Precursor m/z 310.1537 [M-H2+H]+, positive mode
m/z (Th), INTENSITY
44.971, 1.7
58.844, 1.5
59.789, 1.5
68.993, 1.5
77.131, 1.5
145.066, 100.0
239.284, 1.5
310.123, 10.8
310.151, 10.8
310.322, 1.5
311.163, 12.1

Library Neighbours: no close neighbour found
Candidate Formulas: C18H21N3O2 (-4.2 ppm), C11H21N9S (-6.4 ppm), C13H27ClFN3S (+7.2 ppm), C15H22FN3O3 (-7.9 ppm), C16H26NO3P (-9.5 ppm); 23 CHNOPSFCl formulas within 10 ppm
Formula: C18H21N3O2
Fragments: 145.066 C10H9O+
Groups: methoxy; tertiary amine; benzene ring; pyrrolidine; imidazole
Smiles: COC1CC(c2ncc[nH]2)N(CC2=Cc3ccccc3OC2)C1
Instrument: Bruker timsTOF Pro 2
Collision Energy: 20 eV
Ccs: 167.5
